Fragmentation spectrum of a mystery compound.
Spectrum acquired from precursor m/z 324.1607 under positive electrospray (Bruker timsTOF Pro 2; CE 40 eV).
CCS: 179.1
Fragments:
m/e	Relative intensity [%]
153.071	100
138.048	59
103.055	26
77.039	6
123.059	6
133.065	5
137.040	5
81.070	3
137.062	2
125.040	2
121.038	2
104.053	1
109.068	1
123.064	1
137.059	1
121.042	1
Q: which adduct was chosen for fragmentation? [M+H]+. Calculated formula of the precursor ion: C17H23FNO4+. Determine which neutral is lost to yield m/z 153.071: C8H13NO3. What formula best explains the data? C17H22FNO4. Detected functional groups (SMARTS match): carboxylic acid; amide; methoxy; benzene ring; aryl fluoride. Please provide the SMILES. COc1ccc(F)cc1C(C)NC(=O)C1CCC(C(=O)O)CC1. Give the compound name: (1r,4r)-4-{[1-(5-fluoro-2-methoxyphenyl)ethyl]carbamoyl}cyclohexane-1-carboxylic acid.
